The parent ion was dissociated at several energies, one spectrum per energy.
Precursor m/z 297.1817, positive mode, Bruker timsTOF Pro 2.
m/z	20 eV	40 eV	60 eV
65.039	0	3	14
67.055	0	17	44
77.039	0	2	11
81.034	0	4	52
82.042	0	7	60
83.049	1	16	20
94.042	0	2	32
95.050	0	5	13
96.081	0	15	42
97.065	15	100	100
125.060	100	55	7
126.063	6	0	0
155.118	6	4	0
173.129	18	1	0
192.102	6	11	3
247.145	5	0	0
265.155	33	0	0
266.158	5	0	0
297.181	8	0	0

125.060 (C7H9O2+) is most intense at low collision energy but is overtaken by 97.065 (C6H9O+) at high collision energy.
Question: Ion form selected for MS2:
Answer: [M+H]+
Question: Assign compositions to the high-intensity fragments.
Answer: 265.155 C14H21N2O3+, 192.102 C11H14NO2+, 173.129 C8H17N2O2+, 125.060 C7H9O2+, 97.065 C6H9O+, 96.081 C6H10N+, 95.050 C6H7O+, 94.042 C6H6O+
Question: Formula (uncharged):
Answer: C15H24N2O4
Question: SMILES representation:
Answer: CNC(=O)CC1(O)CCCN(Cc2ccc(COC)o2)C1
